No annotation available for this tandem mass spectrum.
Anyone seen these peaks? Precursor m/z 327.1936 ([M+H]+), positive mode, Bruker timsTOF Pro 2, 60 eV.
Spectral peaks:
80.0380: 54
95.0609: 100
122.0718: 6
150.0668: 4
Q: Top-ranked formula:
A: C17H22N6O
Q: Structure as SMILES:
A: CN(C)c1cnc(C(=O)N2CCN(Cc3ccncc3)CC2)cn1
